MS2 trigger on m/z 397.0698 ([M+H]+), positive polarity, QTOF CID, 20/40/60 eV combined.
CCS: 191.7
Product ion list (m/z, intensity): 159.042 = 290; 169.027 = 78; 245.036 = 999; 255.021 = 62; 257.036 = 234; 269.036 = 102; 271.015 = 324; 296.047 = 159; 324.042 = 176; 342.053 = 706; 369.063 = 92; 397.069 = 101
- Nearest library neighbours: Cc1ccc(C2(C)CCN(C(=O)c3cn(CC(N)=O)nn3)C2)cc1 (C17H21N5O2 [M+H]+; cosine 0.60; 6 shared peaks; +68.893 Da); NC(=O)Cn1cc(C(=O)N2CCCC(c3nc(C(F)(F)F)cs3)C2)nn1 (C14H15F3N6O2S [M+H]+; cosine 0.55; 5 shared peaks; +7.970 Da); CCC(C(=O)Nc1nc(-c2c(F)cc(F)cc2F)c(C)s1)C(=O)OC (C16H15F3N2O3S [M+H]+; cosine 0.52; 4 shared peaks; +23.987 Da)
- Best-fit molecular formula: C15H11F3N6O2S
- Assigned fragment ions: 271.015 C11H6F3N2OS+; 255.021 C11H6F3N2S+; 245.036 C10H8F3N2S+
- Putative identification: 1-(carbamoylmethyl)-N-[5-methyl-4-(2,4,6-trifluorophenyl)-1,3-thiazol-2-yl]-1H-1,2,3-triazole-4-carboxamide
- SMILES: Cc1sc(NC(=O)c2cn(CC(N)=O)nn2)nc1-c1c(F)cc(F)cc1F
